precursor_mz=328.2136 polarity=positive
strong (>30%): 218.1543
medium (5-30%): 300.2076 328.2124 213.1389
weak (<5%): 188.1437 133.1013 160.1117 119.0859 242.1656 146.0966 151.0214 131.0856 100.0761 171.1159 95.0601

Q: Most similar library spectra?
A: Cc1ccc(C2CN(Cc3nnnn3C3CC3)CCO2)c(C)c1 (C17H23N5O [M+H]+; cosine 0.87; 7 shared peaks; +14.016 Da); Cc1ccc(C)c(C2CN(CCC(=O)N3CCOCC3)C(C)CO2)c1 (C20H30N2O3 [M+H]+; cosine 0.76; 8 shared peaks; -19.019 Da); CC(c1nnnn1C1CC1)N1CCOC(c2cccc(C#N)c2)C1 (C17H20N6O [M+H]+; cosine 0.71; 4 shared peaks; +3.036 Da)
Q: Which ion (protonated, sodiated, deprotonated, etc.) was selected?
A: [M+H]+
Q: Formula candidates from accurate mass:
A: C18H25N5O (+1.3 ppm), C18H33NS2 (+2.7 ppm), C13H25F4N5 (+5.2 ppm); 18 CHNOPSFCl formulas within 10 ppm
Q: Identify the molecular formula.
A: C18H25N5O
Q: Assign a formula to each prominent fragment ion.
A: 218.1543 C14H20NO+, 188.1437 C13H18N+, 133.1013 C10H13+
Q: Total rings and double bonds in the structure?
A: 9
Q: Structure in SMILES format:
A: Cc1ccc(C)c(C2CN(Cc3nnnn3C3CC3)C(C)CO2)c1
Q: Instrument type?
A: Bruker timsTOF Pro 2
Q: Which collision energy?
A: 20 eV
Q: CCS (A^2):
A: 180.2
